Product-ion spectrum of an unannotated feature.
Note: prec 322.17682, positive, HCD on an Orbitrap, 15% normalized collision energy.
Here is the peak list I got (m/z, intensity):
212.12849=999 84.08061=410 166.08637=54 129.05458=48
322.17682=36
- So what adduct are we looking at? [M+H]+
- Formula: C16H23N3O4
- Detected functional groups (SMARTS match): ester, amide, piperidine, pyrimidine
- Connectivity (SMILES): CCOC(=O)CCC(=O)N1CCCC(Oc2ccnc(C)n2)C1
